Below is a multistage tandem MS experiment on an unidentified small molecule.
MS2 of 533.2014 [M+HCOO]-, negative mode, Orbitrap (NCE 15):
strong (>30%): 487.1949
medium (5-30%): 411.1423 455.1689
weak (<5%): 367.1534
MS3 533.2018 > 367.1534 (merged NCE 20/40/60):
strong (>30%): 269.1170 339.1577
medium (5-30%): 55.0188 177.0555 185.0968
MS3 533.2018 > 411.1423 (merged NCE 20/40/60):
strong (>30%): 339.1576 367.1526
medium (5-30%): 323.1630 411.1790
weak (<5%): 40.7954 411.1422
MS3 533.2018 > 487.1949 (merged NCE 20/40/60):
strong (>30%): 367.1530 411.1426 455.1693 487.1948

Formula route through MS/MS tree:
C27H33O11- -(C5H10O6)-> C22H23O5-
C27H33O11- -(C4H10O4)-> C23H23O7-
C27H33O11- -(CH2O2)-> C26H31O9-
MolecularFormula: C26H32O9
Structure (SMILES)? C=C1CC2C3(C)C(=C(O)C(=O)C2(C)C2(C(=O)OC)C(=O)C(C)OC(=O)C12C)C(C)(C)C(=O)CC3O
